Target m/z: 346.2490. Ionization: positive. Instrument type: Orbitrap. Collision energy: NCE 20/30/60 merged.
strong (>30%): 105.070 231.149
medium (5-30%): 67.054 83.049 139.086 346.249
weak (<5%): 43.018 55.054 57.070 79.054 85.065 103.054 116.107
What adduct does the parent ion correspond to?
[M+H]+
Molecular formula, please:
C20H31N3O2
Annotated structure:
CN(C(=O)NCC1CCN(CCc2ccccc2)C1)C1CCOCC1
